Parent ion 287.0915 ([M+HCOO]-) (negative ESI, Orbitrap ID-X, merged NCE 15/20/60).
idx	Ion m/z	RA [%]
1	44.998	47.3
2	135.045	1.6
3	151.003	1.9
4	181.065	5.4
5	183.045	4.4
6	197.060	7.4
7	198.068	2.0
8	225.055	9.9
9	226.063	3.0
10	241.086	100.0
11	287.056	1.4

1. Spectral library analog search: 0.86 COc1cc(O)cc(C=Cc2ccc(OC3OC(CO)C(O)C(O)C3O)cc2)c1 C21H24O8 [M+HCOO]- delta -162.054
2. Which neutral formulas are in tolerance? C9H15N4O2P (+0.1 ppm), C10H14F4O2 (+1.3 ppm), C13H16F2S (-3.2 ppm), C15H14O3 (-4.1 ppm), C6H16FN4O3P (-4.6 ppm); 10 CHNOPSFCl formulas within 5 ppm
3. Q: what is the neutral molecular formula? C15H14O3
4. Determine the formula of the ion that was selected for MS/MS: C16H15O5-
5. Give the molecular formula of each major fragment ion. 241.086 C15H13O3-, 226.063 C14H10O3-, 225.055 C14H9O3-, 197.060 C13H9O2-, 181.065 C13H9O-
6. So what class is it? Stilbenes
7. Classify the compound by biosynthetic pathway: Shikimates and Phenylpropanoids; Stilbenoids; Monomeric stilbenes
8. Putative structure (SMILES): COc1cc(O)cc(C=Cc2cccc(O)c2)c1
9. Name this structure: Thunalbene
10. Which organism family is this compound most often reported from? Orchidaceae
